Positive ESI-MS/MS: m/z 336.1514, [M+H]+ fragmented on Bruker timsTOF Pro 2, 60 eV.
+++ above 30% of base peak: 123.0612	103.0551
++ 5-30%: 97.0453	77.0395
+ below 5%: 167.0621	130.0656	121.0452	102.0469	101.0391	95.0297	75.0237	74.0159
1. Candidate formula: C20H18FN3O
2. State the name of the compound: 1'-[(5-fluoro-2-methylphenyl)methyl]-2-oxo-1,2-dihydrospiro[indole-3,3'-pyrrolidine]-4'-carbonitrile
3. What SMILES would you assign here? Cc1ccc(F)cc1CN1CC(C#N)C2(C1)C(=O)Nc1ccccc12
